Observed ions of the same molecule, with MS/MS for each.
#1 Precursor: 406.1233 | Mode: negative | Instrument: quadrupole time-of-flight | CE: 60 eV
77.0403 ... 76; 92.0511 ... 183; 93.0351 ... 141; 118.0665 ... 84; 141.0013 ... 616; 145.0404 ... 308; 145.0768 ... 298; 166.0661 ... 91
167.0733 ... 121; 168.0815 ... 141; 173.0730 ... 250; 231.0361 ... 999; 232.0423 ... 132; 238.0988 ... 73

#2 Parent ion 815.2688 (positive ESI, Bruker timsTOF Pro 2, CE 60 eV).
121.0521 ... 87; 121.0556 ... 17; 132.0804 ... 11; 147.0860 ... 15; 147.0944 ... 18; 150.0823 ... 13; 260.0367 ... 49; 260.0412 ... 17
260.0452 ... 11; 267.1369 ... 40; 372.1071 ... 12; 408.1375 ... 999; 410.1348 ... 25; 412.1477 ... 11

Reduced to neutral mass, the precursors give 407.1306 from 406.1233 as [M-H]-; 407.1308 from 815.2688 as [2M+H]+.
{"formula": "C22H21N3O3S", "fragments": "from the [2M+H]+ precursor, 408.1375 C22H22N3O3S+", "smiles": "O=C(c1cccc(NS(=O)(=O)c2ccccc2)c1)N1CCCC1c1cccnc1"}
